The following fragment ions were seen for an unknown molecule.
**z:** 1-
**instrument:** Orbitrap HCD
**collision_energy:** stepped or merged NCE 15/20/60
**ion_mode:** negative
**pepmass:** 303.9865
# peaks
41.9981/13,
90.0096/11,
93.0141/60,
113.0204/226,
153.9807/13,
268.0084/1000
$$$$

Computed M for [M+Cl]-: 303.9865 - 34.9694 = 269.0171
19 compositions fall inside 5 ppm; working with C11H6ClF2N3O (+1.3 ppm; RDBE 9).
Annotated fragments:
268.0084 C11H5ClF2N3O-, loss of hydrogen chloride (ClH)
113.0204 C6H3F2-, loss of C5H3Cl2N3O
93.0141 C6H2F-, loss of C5H4Cl2FN3O
Structural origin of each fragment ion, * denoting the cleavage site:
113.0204 *c1ccc(F)c(F)c1
Confirmed: O=C(Nc1cnc(Cl)nc1)c1ccc(F)c(F)c1 (C11H6ClF2N3O).
